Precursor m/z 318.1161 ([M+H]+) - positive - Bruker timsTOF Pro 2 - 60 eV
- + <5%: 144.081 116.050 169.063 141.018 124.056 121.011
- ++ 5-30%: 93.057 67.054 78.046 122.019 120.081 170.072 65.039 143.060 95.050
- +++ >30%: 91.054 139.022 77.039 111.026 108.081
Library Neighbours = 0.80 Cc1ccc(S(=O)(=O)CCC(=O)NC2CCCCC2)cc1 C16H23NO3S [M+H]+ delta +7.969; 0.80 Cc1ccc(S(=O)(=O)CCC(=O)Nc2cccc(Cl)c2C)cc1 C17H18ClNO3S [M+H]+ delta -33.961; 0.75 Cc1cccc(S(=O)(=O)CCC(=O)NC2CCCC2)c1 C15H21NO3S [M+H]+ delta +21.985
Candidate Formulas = C17H19NO3S (+0.8 ppm), C7H15ClF3N9 (-0.9 ppm), C12H19F4NO2S (+4.9 ppm), C9H20FN3O6S (+9.9 ppm); 49 CHNOPSFCl formulas within 10 ppm
Formula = C17H19NO3S
Fragments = 139.022 C7H7OS+; 91.054 C7H7+; 77.039 C6H5+
Diagnostic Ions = 77.039 = phenyl
Groups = amide; sulfone; benzene ring
Name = 3-(4-methylbenzenesulfonyl)-N-(2-methylphenyl)propanamide
Smiles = Cc1ccc(S(=O)(=O)CCC(=O)Nc2ccccc2C)cc1
